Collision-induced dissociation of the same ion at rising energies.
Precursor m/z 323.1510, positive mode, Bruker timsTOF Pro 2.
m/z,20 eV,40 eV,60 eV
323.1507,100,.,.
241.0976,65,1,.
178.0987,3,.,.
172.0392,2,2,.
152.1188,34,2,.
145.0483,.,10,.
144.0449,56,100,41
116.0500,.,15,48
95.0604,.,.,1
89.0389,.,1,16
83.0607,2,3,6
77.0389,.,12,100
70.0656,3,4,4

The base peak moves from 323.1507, C18H19N4O2+, at the lowest energy to 77.0389, C6H5+, at the highest.
ADDUCT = [M+H]+
FRAGMENTS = 241.0976 C14H13N2O2+, 152.1188 C8H14N3+, 144.0449 C9H6NO+, 116.0500 C8H6N+, 77.0389 C6H5+
FORMULA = C18H18N4O2
SMILES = Cc1cnn(C2CCN(C(=O)c3cc(-c4ccccc4)no3)C2)c1
